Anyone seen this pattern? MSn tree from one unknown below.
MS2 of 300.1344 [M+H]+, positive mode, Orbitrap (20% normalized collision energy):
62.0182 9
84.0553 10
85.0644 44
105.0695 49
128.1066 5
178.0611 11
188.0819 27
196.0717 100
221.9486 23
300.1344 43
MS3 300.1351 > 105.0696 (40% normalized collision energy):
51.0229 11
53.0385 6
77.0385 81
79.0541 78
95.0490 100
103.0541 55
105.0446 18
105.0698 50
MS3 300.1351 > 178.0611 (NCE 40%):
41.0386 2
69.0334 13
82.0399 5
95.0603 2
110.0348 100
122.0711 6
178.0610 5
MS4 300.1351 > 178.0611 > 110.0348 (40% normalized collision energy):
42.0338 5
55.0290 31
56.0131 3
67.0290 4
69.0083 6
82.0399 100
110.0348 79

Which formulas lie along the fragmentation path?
C16H18N3O3+ -(C8H9N3O3)-> C8H9+
C16H18N3O3+ -(C8H10O)-> C8H8N3O2+ -(C4H4O)-> C4H4N3O+
- Predicted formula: C16H17N3O3
- Suggested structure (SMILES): CC(c1ccccc1)n1ccc(NC(=O)C2(C(=O)O)CC2)n1
